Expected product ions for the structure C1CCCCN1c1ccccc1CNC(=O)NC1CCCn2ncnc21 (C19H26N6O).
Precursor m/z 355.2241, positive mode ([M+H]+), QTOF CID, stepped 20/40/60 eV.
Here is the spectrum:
large [30-100%]: 355.2246 [C19H27N6O+]	174.1281 [C12H16N+]	122.0716 [C6H8N3+]
medium [5-30%]: 217.1337 [C13H17N2O+]	194.1040 [C8H12N5O+]	191.1546 [C12H19N2+]	165.0774 [C7H9N4O+]	162.1281 [C11H16N+]	146.0968 [C10H12N+]	131.0731 [C9H9N+]	118.0654 [C8H8N+]
small [0-5%]: 130.0656 [C9H8N+]	117.0576 [C8H7N+]	106.0659 [C7H8N+]	91.0547 [C7H7+]
